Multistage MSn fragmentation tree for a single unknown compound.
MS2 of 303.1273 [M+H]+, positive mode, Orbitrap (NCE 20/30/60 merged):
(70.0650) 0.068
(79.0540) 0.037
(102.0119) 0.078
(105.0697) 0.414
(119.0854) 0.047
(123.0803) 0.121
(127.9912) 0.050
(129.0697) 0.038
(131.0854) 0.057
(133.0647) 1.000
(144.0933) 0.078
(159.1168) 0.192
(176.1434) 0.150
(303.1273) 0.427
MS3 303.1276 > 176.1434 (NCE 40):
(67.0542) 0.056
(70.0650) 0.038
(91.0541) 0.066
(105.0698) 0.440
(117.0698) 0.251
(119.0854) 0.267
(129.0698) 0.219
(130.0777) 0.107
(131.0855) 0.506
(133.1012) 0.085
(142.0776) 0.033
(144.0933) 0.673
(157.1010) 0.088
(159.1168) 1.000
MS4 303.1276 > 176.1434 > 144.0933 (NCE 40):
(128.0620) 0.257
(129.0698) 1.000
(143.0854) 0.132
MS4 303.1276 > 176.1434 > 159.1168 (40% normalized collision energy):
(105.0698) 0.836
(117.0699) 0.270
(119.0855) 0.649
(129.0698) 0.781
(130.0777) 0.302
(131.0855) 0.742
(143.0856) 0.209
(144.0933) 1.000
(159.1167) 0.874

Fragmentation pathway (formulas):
C15H19N4OS+ -(C3HN3OS)-> C12H18N+ -(CH6N)-> C11H12+
C15H19N4OS+ -(C3HN3OS)-> C12H18N+ -(H3N)-> C12H15+
Top-ranked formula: C15H18N4OS
Report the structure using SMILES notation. Cc1ccc(C)c(C2CCCN2C(=O)Nc2cnns2)c1
